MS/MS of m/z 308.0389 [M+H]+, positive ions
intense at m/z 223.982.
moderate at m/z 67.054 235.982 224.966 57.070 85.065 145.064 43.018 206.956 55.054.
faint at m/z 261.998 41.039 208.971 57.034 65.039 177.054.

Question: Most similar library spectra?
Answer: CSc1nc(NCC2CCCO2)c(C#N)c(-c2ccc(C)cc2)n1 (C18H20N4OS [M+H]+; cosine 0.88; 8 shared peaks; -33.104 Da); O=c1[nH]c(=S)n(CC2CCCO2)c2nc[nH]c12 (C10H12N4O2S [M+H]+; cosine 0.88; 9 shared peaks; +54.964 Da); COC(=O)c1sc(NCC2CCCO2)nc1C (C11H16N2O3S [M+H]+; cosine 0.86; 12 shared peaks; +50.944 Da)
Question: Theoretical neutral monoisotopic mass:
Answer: 307.0320
Question: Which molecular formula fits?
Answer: C13H14BrN3O
Question: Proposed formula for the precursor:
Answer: C13H15BrN3O+
Question: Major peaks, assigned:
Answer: 235.982 C9H7BrN3+, 223.982 C8H7BrN3+, 85.065 C5H9O+, 67.054 C5H7+, 57.070 C4H9+
Question: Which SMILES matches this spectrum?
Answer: Brc1ccc2nc(NCC3CCCO3)ncc2c1
Question: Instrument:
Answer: Orbitrap ID-X
Question: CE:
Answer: 60% (normalized)
